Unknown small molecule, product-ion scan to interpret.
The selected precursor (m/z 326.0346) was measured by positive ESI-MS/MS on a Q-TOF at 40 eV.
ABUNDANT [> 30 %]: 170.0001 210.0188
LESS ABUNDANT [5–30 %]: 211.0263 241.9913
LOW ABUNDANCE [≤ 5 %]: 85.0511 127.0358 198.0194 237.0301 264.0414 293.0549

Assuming [M+H]+, subtracting the adduct gives 326.0346 - 1.0073 = 325.0273 Da for the neutral.
93 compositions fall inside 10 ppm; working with C12H9F2N5S2 (+1.8 ppm; RDBE 10).
So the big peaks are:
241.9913 C10H6F2NS2+, loss of C2H4N4
211.0263 C10H7F2NS+, loss of C2H3N4S
210.0188 C10H6F2NS+, loss of C2H4N4S
Substructure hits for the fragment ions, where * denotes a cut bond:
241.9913 *SCc1nc(-c2c(F)cccc2F)cs1
211.0263 *Cc1nc(-c2c(F)cccc2F)cs1
210.0188 *Cc1nc(-c2c(F)cccc2F)cs1
This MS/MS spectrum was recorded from Nc1nnc(SCc2nc(-c3c(F)cccc3F)cs2)[nH]1, which has the formula C12H9F2N5S2.
